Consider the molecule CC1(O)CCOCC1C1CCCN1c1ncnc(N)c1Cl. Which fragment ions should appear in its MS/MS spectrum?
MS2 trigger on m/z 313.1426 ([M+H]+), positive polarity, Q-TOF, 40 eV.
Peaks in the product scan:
Minor [below 5%]: 79.055 [C6H7+],81.070 [C6H9+],91.055 [C7H7+],93.070 [C7H9+],105.070 [C8H9+],161.083 [C8H9N4+],182.036,183.043 [C7H8ClN4+],225.090 [C10H14ClN4+],295.133 [C14H20ClN4O+]. Intermediate [5-30%]: 145.028 [C4H6ClN4+],215.070 [C8H12ClN4O+],313.143 [C14H22ClN4O2+]. Dominant [above 30% of base peak]: 157.028 [C5H6ClN4+],197.059 [C8H10ClN4+].
